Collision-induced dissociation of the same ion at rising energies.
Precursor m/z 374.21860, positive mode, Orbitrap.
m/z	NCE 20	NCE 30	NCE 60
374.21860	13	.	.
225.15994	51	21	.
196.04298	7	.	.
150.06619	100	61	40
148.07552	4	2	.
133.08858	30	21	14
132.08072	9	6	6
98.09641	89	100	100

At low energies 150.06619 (C7H8N3O+) dominates the spectrum; 98.09641 (C6H12N+) does so at high energies.
What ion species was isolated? [M+H]+
Suggest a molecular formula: C19H27N5O3
Elucidated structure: Cc1cn2nc(OCC3CCN(C(=O)NCC4CCCO4)CC3)ccc2n1
